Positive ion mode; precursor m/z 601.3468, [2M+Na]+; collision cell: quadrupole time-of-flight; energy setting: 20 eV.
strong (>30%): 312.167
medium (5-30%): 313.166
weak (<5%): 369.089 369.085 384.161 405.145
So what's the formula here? C16H23N3O2. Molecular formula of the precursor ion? C32H46N6NaO4+.
